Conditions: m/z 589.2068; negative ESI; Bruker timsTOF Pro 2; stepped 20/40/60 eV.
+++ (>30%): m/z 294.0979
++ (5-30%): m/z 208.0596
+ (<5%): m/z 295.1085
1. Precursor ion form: [2M-H]-
2. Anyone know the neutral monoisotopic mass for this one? 295.1056
3. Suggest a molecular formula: C14H17NO6
4. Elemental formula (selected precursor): C28H33N2O12-
5. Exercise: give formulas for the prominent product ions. 294.0979 C14H16NO6-, 208.0596 C10H10NO4-
6. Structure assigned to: 3-[(8-methoxy-2,3-dihydro-1,4-benzodioxin-6-yl)formamido]-2-methylpropanoic acid
7. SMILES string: COc1cc(C(=O)NCC(C)C(=O)O)cc2c1OCCO2
